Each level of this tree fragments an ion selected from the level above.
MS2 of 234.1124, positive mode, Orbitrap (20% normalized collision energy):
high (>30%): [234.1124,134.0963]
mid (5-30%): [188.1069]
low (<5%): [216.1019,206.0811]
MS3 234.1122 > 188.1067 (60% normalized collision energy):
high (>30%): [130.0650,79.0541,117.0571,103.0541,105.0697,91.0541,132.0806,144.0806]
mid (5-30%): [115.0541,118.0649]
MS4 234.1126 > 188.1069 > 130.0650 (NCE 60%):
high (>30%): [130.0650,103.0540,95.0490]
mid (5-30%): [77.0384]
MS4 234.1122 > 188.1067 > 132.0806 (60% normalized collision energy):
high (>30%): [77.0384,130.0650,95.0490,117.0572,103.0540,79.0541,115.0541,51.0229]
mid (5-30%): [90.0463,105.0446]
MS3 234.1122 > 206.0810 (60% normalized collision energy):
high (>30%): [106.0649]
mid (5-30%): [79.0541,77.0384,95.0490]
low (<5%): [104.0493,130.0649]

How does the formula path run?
C13H16NO3+ -(CH2O2)-> C12H14NO+ -(C3H6O)-> C9H8N+
C13H16NO3+ -(CH2O2)-> C12H14NO+ -(C3H4O)-> C9H10N+
C13H16NO3+ -(C2H4)-> C11H12NO3+
Ionized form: [M+H]+. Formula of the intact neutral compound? C13H15NO3. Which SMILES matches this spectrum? CCc1ccccc1N1CC(C(=O)O)CC1=O.
